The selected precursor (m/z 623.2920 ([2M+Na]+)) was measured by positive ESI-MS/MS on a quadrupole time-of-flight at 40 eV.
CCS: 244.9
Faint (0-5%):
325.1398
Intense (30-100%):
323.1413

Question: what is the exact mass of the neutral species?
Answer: 300.1508
Question: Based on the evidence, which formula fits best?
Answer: C14H24N2O3S
